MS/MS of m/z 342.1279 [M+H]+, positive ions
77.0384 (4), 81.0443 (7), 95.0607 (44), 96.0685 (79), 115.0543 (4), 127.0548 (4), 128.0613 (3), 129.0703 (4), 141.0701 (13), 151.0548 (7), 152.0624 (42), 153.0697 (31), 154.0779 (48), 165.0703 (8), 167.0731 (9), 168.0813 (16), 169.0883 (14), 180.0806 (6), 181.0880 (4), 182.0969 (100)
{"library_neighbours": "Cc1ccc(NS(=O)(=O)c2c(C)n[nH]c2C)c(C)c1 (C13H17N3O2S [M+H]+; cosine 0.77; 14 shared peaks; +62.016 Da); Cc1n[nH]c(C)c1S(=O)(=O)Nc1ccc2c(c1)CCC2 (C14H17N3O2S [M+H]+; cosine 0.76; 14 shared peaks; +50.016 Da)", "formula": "C18H19N3O2S", "rdbe": "11", "smiles": "Cc1n[nH]c(C)c1S(=O)(=O)N(C)c1ccc(-c2ccccc2)cc1", "name": "N-{[1,1'-biphenyl]-4-yl}-N,3,5-trimethyl-1H-pyrazole-4-sulfonamide", "instrument": "Bruker timsTOF Pro 2", "collision_energy": "60 eV", "ccs": "185.6"}
